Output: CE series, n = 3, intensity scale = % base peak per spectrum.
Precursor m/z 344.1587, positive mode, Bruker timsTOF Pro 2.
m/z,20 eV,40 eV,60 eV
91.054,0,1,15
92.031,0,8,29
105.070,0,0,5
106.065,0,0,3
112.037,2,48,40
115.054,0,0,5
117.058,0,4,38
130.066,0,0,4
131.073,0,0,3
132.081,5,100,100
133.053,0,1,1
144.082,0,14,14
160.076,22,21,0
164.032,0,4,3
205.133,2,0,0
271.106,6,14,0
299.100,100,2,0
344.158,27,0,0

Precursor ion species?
[M+H]+
List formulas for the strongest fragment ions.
299.100 C14H14F3N2O2+, 271.106 C13H14F3N2O+, 117.058 C8H7N+, 112.037 C3H5F3N+, 92.031 C3H4F2N+, 91.054 C7H7+
What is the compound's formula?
C16H20F3N3O2
2D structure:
N(c1ccccc1CC(=O)N(C)C)C1CCN(CC(F)(F)F)C1=O
